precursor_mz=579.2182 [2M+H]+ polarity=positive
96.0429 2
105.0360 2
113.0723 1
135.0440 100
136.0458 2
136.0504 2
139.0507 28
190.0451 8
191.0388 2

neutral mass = 289.1063
formula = C14H15N3O4
precursor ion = C28H31N6O8+
fragments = 139.0507 C6H7N2O2+; 135.0440 C8H7O2+
diagnostic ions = 135.0440 = methylenedioxybenzyl or methoxybenzoyl
rdbe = 9
smiles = Cc1cc(CNC(=O)NCc2ccc3c(c2)OCO3)on1
instrument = Bruker timsTOF Pro 2
collision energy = 60 eV
ccs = 224.9
